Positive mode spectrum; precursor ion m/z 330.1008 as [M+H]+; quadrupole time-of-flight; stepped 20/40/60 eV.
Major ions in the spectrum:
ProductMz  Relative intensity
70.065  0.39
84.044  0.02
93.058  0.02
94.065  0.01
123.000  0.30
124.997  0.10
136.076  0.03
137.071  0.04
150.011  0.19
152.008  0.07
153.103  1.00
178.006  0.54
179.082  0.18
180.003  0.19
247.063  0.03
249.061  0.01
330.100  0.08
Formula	C17H16ClN3O2
Smiles	Cc1cc(C2CCCN2C(=O)c2cc3cc(Cl)ccc3[nH]2)no1
Name	5-chloro-2-[2-(5-methyl-1,2-oxazol-3-yl)pyrrolidine-1-carbonyl]-1H-indole
